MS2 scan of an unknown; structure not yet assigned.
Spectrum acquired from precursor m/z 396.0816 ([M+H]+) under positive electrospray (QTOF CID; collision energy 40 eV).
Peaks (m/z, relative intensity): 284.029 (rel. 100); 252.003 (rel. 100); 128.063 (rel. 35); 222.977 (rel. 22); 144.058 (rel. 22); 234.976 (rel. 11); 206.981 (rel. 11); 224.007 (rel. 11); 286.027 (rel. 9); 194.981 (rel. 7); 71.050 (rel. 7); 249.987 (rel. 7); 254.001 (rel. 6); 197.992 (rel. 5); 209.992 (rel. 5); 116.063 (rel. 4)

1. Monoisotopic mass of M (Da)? 395.0732
2. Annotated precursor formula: C18H23BrNO4+
3. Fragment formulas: 284.029 C12H15BrNO2+, 252.003 C11H11BrNO+, 128.063 C10H8+
4. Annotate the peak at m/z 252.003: C11H11BrNO+
5. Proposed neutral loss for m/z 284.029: C6H8O2
6. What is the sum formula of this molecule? C18H22BrNO4
7. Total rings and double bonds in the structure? 8
8. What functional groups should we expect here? ester; amide; methoxy; benzene ring; pyrrolidine; aryl bromide
9. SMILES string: COC(=O)C1CN(C(=O)CC2CCCO2)CC1c1ccc(Br)cc1
